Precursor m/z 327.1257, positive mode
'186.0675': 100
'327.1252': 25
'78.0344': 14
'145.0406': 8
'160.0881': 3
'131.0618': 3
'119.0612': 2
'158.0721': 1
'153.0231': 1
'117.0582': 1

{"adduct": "[M+H]+", "formula": "C17H15FN4O2", "smiles": "COc1ccc(F)cc1NC(=O)c1cnn(-c2ccccn2)c1C", "name": "N-(5-fluoro-2-methoxyphenyl)-5-methyl-1-(pyridin-2-yl)-1H-pyrazole-4-carboxamide", "instrument": "Bruker timsTOF Pro 2", "collision_energy": "20/40/60 eV combined", "ccs": "180.2"}
